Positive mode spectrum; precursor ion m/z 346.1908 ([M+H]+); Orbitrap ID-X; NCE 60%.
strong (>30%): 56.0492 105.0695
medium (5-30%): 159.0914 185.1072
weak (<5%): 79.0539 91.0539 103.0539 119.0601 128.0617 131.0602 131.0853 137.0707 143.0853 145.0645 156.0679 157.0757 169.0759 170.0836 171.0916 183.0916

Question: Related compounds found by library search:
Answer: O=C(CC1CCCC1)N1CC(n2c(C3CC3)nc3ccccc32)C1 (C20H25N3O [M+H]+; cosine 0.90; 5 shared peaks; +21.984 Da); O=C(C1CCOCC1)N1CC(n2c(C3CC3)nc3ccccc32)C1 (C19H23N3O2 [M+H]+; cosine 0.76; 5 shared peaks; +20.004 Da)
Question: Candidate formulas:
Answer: C14H27N5O3S (+0.2 ppm), C12H21F2N9O (-0.5 ppm), C12H29F2N5S2 (+0.8 ppm), C14H24F5N3O (-1.2 ppm), C22H23N3O (-1.7 ppm); 16 CHNOPSFCl formulas within 5 ppm
Question: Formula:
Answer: C22H23N3O
Question: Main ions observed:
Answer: 185.1072 C12H13N2+; 169.0759 C11H9N2+; 159.0914 C10H11N2+; 105.0695 C8H9+; 56.0492 C3H6N+
Question: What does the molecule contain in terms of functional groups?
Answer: amide; benzene ring; imidazole
Question: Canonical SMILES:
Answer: Cc1cccc(CC(=O)N2CC(n3c(C4CC4)nc4ccccc43)C2)c1
